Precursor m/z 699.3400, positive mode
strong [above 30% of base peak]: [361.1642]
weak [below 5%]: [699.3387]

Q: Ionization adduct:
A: [2M+Na]+
Q: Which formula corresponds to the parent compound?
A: C19H22N4O2
Q: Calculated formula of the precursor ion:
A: C38H44N8NaO4+
Q: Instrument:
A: Bruker timsTOF Pro 2
Q: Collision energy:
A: 20 eV
Q: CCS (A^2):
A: 268.4
